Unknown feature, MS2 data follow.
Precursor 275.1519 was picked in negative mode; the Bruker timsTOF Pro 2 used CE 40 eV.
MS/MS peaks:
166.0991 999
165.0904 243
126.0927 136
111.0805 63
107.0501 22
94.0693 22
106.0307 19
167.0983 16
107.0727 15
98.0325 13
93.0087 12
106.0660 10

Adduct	[M-H]-
Formula	C14H20N4O2
Smiles	C1CCC(Cc2nnc(NCc3c(C)noc3C)o2)C1
